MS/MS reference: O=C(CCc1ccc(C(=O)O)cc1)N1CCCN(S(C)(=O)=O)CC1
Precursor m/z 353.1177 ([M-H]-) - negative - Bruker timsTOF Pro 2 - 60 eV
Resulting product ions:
      m/e     Abund       ion
-----------------------------
  78.9850      0.85   CH3O2S-
  93.9959      1.00  CH4NO2S-
 104.9877      0.09 C2H3NO2S-
 120.0117      0.20 C3H6NO2S-
 160.0777      0.59 C10H10NO-
Ion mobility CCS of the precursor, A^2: 187.3
